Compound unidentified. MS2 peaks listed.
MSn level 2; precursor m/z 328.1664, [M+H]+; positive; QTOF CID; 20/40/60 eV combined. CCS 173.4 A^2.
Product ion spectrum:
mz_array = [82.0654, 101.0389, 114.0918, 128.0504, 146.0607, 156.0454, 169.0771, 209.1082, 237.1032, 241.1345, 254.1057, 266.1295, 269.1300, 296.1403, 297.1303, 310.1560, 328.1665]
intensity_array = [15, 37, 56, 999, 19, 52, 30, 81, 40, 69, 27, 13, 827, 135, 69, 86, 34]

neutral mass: 327.1583
precursor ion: C18H22N3O3+
neutral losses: H2O (water) to 310.1560, CH4O (methanol) to 296.1403, C3H5NO2 (a serine residue) to 241.1345
formula: C18H21N3O3
smiles: CNC(=O)C1(COC)CCCN1C(=O)c1ccc2ccccc2n1
